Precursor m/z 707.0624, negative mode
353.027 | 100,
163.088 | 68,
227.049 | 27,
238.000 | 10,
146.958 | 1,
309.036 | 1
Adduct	[2M-H]-
Formula	C14H14N2O5S2
Precursor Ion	C28H27N4O10S4-
Groups	carboxylic acid, amide, aniline nitrogen, sulfonamide, benzene ring, thiophene
Smiles	NC(=O)CCN(c1ccccc1)S(=O)(=O)c1cc(C(=O)O)cs1
Instrument	Bruker timsTOF Pro 2
Collision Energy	20/40/60 eV combined
Ccs	243.6
